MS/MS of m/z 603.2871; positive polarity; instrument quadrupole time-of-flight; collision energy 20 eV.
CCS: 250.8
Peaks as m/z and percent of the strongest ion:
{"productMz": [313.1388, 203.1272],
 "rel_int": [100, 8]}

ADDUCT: [2M+Na]+
FORMULA: C13H18N6O2
FRAGMENTS: 313.1388 C13H18N6NaO2+, 203.1272 C9H16N4Na+
SMILES: CCN1CCN(C(=O)Nc2ccon2)CC1c1ncc[nH]1
